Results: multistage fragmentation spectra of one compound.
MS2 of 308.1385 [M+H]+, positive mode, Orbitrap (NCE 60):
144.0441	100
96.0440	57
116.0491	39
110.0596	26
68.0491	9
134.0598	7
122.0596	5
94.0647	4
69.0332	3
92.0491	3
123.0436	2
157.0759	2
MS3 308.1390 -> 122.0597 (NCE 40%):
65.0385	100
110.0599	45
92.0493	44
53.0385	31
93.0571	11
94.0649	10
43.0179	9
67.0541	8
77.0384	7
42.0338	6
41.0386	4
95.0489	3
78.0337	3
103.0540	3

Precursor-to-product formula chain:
C18H18N3O2+ -(C11H10N2O)-> C7H8NO+
Based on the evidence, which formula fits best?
C18H17N3O2
SMILES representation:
O=C(c1cc2ccccn2c1)N1CCC(Oc2ccncc2)C1
